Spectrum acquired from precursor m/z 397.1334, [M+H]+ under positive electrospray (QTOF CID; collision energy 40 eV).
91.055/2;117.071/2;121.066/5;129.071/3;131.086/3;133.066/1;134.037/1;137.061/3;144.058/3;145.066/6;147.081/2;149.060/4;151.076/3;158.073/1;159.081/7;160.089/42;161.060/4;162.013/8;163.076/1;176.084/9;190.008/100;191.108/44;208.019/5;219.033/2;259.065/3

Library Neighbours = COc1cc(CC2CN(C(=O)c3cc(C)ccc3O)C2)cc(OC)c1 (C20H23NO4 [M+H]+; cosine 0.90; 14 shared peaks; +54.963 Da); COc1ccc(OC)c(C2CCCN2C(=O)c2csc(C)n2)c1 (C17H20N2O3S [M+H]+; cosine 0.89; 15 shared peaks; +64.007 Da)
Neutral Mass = 396.1256
Formula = C20H20N4O3S
Smiles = COc1ccc(C2CCCN2C(=O)c2csc(-c3ncccn3)n2)cc1OC
